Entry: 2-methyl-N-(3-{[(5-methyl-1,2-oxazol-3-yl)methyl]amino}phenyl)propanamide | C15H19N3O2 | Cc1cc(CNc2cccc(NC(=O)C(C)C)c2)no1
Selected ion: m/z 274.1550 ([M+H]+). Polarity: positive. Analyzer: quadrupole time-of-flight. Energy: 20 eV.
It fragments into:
tall (>30%):
191.119
medium (5-30%):
121.077 178.111 204.114 256.145 274.156
short (<5%):
108.069 205.108
